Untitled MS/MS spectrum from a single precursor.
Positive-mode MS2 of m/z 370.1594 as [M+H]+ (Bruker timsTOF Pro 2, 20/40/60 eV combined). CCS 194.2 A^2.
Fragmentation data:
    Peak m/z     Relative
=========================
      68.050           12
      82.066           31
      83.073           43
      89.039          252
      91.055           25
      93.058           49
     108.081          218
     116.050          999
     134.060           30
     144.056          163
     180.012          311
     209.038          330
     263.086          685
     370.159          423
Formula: C20H23N3O2S
Smiles: Cc1cccc(NC2CCN(S(=O)(=O)c3ccc(C#N)c(C)c3)CC2)c1
